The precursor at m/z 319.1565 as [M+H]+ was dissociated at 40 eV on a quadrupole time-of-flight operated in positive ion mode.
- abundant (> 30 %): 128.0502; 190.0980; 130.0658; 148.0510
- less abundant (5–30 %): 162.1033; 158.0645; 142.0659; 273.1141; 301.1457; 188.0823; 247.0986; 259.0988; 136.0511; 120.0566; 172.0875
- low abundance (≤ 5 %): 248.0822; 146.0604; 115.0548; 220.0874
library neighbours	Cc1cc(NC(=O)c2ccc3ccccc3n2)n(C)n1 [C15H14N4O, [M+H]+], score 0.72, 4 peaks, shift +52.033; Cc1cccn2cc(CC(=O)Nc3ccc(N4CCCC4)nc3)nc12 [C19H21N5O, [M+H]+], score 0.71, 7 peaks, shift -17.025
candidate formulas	C19H18N4O (+3.7 ppm), C10H21F3N4O4 (-7.1 ppm), C8H20F2N6O5 (+9.1 ppm); 38 CHNOPSFCl formulas within 10 ppm
formula	C19H18N4O
fragments	190.0980 C10H12N3O+, 130.0658 C9H8N+, 128.0502 C9H6N+
smiles	N(C(=O)c1ccc2ccccc2n1)c1cccnc1N1CCCC1
name	N-[2-(pyrrolidin-1-yl)pyridin-3-yl]quinoline-2-carboxamide
